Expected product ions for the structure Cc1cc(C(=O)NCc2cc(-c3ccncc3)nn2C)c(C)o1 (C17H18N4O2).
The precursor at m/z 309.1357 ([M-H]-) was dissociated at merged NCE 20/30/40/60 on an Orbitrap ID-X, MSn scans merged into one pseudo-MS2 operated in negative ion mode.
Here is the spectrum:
# intense (over 30%)
54.035	122.025 [C6H4NO2-]	309.135 [C17H17N4O2-]
# moderate (5 to 30%)
41.998 [CNO-]	95.050 [C6H7O-]	108.045 [C6H6NO-]	137.048 [C7H7NO2-]	150.056 [C8H8NO2-]	158.072 [C9H8N3-]	294.112 [C16H14N4O2-]
# faint (up to 5%)
103.030	251.094 [C14H11N4O-]
